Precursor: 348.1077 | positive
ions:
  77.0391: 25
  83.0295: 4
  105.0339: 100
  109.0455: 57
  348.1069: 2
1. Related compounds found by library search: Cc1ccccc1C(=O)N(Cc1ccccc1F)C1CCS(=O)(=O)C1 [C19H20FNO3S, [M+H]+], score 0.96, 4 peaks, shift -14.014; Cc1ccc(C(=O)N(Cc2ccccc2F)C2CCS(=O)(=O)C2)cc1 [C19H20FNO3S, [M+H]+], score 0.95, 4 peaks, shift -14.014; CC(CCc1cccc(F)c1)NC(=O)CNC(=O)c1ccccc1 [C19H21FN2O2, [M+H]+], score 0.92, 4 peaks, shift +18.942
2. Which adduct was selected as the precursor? [M+H]+
3. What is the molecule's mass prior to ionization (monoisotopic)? 347.0991
4. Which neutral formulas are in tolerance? C13H13F4N5O2 (-0.3 ppm), C14H17F3N3O2P (-1.8 ppm), C18H18FNO3S (+3.7 ppm), C10H22NO10P (+6.6 ppm); 79 CHNOPSFCl formulas within 10 ppm
5. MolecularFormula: C18H18FNO3S
6. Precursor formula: C18H19FNO3S+
7. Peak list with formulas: 109.0455 C7H6F+, 105.0339 C7H5O+, 77.0391 C6H5+
8. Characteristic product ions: 109.0455 = fluorobenzyl; 105.0339 = benzoyl; 77.0391 = phenyl
9. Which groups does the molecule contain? amide, sulfone, benzene ring, aryl fluoride
10. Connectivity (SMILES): O=C(c1ccccc1)N(Cc1ccccc1F)C1CCS(=O)(=O)C1
11. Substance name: N-(1,1-dioxo-1lambda6-thiolan-3-yl)-N-[(2-fluorophenyl)methyl]benzamide
12. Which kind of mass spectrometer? Bruker timsTOF Pro 2
13. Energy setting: stepped 20/40/60 eV
